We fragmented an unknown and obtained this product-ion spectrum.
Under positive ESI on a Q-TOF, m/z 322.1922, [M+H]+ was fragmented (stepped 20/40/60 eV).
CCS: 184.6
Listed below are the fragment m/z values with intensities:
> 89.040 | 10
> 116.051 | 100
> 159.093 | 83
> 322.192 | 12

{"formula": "C20H23N3O", "name": "2-{[(4-cyanophenyl)methyl](methyl)amino}-N-(2,4,6-trimethylphenyl)acetamide", "smiles": "Cc1cc(C)c(NC(=O)CN(C)Cc2ccc(C#N)cc2)c(C)c1"}
